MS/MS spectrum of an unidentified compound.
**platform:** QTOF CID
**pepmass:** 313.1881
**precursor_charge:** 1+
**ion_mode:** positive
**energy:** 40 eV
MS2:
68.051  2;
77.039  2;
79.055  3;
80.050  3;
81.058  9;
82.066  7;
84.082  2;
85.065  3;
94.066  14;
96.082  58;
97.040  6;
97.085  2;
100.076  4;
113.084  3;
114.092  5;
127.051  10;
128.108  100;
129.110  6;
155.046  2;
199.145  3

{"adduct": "[M+H]+", "neutral_mass": "312.1798", "precursor_ion": "C14H25N4O4+", "fragments": "128.108 C7H14NO+, 127.051 C5H7N2O2+, 96.082 C6H10N+, 94.066 C6H8N+, 81.058 C5H7N+", "formula": "C14H24N4O4", "rdbe": "5", "groups": "amide; methoxy; tertiary amine; pyrrolidine", "smiles": "COC1CC(CN(C)C(=O)COCc2nc(C)no2)N(C)C1"}
